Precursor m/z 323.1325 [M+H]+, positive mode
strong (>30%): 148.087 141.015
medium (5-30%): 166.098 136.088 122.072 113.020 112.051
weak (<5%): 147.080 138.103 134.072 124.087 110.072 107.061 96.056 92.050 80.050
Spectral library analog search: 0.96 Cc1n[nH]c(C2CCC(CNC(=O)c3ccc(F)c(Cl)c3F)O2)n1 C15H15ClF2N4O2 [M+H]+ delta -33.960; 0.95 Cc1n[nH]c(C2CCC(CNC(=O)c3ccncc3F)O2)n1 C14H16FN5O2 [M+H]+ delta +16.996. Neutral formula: C15H16F2N4O2. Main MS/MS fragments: 148.087 C8H10N3+, 141.015 C7H3F2O+, 124.087 C6H10N3+, 122.072 C6H8N3+, 113.020 C6H3F2+, 112.051 C4H6N3O+, 107.061 C6H7N2+, 80.050 C5H6N+. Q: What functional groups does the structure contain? amide, benzene ring, aryl fluoride. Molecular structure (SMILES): c1(C2CCC(CNC(=O)c3cccc(F)c3F)O2)nc(C)n[nH]1. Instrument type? Bruker timsTOF Pro 2. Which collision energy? 40 eV.
